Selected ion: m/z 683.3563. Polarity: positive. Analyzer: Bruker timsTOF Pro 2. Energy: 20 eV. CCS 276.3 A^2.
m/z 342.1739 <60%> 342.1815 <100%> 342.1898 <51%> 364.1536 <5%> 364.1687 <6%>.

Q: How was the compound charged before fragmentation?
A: [2M+H]+
Q: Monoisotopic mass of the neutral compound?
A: 341.1739
Q: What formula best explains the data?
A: C19H23N3O3
Q: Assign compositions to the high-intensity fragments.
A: 342.1815 C19H24N3O3+
Q: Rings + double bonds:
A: 10
